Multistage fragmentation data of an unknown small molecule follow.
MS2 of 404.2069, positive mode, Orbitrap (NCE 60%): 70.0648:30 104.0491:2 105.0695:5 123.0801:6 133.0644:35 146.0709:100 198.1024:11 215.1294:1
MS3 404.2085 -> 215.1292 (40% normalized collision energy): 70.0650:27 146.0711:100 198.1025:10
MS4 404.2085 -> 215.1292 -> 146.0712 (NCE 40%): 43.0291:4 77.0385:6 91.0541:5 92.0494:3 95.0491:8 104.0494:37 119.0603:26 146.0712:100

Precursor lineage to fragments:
C23H26N5O2+ -(C11H11NO2)-> C12H15N4+ -(C4H7N)-> C8H8N3+
adduct: [M+H]+
formula: C23H25N5O2
smiles: C(NC(=O)c1cc(C)cc(C)c1)C(=O)N1CCCC1c1nc(-c2ccccc2)n[nH]1
